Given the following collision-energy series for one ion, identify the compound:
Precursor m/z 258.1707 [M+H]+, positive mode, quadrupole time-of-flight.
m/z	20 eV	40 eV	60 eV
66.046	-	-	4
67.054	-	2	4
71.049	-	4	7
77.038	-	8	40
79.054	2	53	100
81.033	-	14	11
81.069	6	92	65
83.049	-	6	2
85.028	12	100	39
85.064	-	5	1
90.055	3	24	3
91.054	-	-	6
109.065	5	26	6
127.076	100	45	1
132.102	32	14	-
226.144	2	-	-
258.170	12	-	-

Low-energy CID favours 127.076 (C7H11O2+), whereas high-energy CID favours 79.054 (C6H7+).
{"fragments": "132.102 C6H14NO2+; 127.076 C7H11O2+; 109.065 C7H9O+; 90.055 C3H8NO2+; 85.028 C4H5O2+; 81.069 C6H9+; 81.033 C5H5O+; 79.054 C6H7+", "formula": "C13H23NO4", "smiles": "COC(=O)CN(C(=O)CCC1CCCO1)C(C)C", "name": "methyl 2-[3-(oxolan-2-yl)-N-(propan-2-yl)propanamido]acetate"}
